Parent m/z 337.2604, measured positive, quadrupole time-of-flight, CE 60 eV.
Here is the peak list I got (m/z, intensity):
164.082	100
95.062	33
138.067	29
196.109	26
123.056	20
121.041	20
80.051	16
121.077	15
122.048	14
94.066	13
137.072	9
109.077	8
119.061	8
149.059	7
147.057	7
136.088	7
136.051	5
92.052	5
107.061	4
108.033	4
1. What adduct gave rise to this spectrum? [M+H]+
2. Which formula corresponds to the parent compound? C18H32N4O2
3. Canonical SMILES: COCCn1nc(C)c(NC(=O)NCC2(C)CCCCCC2)c1C
4. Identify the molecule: 3-[1-(2-methoxyethyl)-3,5-dimethyl-1H-pyrazol-4-yl]-1-[(1-methylcycloheptyl)methyl]urea
